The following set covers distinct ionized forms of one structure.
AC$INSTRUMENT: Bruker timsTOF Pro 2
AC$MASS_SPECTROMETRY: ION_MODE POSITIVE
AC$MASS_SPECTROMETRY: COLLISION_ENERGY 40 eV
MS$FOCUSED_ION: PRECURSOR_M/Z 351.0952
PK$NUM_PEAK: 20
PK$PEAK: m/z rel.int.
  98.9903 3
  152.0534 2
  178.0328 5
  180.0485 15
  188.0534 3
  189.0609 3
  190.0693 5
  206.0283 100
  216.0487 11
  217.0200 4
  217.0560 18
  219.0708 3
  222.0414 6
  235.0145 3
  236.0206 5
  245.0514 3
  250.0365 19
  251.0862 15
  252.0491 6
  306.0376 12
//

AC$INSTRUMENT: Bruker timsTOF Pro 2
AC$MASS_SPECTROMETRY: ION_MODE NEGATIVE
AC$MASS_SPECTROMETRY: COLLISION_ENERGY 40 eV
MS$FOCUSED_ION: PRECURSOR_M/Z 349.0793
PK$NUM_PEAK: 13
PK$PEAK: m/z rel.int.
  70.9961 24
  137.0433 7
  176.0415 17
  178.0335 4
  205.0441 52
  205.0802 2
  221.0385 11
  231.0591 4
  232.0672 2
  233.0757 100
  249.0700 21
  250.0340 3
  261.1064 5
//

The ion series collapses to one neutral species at 350.0879 from 351.0952 as [M+H]+; 350.0866 from 349.0793 as [M-H]-.
1. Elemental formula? C15H18N4O2S2
2. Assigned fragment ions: from the [M-H]- precursor, 249.0700 C12H13N2O2S-; 233.0757 C12H13N2OS-; 221.0385 C10H9N2O2S-; 205.0441 C10H9N2OS-; 176.0415 C9H8N2S-
3. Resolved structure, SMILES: CCNC(=O)c1c(NC(=O)c2snnc2C)sc2c1CCCC2
